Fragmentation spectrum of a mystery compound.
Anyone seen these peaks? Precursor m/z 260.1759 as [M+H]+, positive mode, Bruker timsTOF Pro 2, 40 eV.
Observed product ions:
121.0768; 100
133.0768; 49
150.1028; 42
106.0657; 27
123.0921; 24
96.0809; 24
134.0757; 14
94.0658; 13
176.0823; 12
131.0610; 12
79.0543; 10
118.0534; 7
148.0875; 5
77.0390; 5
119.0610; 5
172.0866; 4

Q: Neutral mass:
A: 259.1685
Q: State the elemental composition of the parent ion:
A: C15H22N3O+
Q: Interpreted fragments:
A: 150.1028 C8H12N3+; 133.0768 C8H9N2+; 123.0921 C7H11N2+; 121.0768 C7H9N2+; 106.0657 C7H8N+
Q: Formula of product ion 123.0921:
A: C7H11N2+
Q: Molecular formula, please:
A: C15H21N3O
Q: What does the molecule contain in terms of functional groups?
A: amide, pyrimidine
Q: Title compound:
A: 4-cyclopropyl-1-{8-methyl-5H,6H,7H,8H-pyrido[4,3-d]pyrimidin-6-yl}butan-1-one
Q: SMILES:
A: C(CCC1CC1)C(=O)N1Cc2cncnc2C(C)C1
